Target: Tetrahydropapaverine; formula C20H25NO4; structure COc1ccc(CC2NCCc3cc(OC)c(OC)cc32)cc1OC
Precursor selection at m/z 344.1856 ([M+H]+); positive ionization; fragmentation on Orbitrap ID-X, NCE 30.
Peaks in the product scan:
# big peaks [>30%]
192.102 189.091
# mid-size peaks [5-30%]
327.159 151.075
# small peaks [<5%]
296.141 174.068 165.091
